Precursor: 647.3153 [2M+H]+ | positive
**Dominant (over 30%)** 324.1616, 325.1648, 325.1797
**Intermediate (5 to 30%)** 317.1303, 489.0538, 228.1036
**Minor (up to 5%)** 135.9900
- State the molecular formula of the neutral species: C17H22FNO4
- What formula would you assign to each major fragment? 228.1036 C11H15FNO3+
- Common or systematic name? 4-(3-fluoro-4-methoxybenzoyl)-2-methyl-1,9-dioxa-4-azaspiro[5.5]undecane
- Annotation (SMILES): COc1ccc(C(=O)N2CC(C)OC3(CCOCC3)C2)cc1F
- MS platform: Bruker timsTOF Pro 2
- Which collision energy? 40 eV
- Collision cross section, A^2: 242.9
